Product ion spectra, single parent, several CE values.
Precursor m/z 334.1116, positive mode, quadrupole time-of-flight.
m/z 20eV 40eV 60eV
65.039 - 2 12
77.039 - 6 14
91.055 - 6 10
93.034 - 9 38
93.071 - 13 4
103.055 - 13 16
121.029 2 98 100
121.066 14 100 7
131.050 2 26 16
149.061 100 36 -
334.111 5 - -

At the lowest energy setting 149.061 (C9H9O2+) is the base peak; at the highest, 121.029 (C7H5O2+) is.
Adduct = [M+H]+
Fragments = 149.061 C9H9O2+; 131.050 C9H7O+; 121.066 C8H9O+; 121.029 C7H5O2+; 103.055 C8H7+; 93.071 C7H9+; 93.034 C6H5O+; 77.039 C6H5+
Formula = C17H19NO4S
Smiles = CCOc1ccccc1C(=O)NCCS(=O)(=O)c1ccccc1
